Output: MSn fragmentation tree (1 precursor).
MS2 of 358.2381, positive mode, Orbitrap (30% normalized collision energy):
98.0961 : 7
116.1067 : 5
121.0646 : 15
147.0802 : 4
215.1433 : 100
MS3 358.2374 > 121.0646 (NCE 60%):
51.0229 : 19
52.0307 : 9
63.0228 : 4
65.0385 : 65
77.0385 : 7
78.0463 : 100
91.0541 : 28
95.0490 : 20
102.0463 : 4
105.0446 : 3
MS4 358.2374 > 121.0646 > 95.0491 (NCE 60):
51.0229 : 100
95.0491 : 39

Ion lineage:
C22H32NO3+ -(C14H23NO2)-> C8H9O+ -(C2H2)-> C6H7O+
Precursor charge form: [M+H]+
Molecular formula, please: C22H31NO3
Structure, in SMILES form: COc1cccc(CC2(C(=O)NC3CCCCC3O)CC3CCC2C3)c1
